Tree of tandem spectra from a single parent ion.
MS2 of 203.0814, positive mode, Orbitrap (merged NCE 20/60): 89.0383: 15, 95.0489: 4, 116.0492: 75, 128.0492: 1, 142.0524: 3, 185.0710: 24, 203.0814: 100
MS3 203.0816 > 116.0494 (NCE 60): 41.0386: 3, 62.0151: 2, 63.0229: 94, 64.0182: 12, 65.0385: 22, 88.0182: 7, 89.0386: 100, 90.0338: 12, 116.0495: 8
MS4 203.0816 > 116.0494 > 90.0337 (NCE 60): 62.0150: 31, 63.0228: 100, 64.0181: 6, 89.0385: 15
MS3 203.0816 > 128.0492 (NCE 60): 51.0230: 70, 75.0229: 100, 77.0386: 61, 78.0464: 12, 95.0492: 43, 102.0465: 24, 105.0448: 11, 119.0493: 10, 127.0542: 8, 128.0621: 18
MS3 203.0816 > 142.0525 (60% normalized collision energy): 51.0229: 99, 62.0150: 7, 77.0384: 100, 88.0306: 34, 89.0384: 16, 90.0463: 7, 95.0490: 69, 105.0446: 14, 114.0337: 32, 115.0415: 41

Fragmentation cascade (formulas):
C11H11N2O2+ -(C2H5NO2)-> C9H6N+
C11H11N2O2+ -(C2H5O2)-> C9H6N2+
Q: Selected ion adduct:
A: [M+H]+
Q: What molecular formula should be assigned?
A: C11H10N2O2
Q: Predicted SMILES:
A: OC(=O)c1cc(-c2ccccc2)n(C)n1
